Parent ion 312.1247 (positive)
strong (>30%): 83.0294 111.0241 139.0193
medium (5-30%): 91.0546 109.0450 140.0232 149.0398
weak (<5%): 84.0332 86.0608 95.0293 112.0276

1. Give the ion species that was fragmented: [M+H]+
2. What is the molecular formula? C15H18FNO5
3. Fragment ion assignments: 139.0193 C7H4FO2+, 111.0241 C6H4FO+, 109.0450 C7H6F+, 91.0546 C7H7+, 83.0294 C5H4F+
4. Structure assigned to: 2-[4-(2-ethoxy-3-fluorobenzoyl)morpholin-2-yl]acetic acid
5. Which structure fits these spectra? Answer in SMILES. CCOc1c(F)cccc1C(=O)N1CCOC(CC(=O)O)C1
6. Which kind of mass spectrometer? Bruker timsTOF Pro 2
7. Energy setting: 60 eV
8. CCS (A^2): 164.5
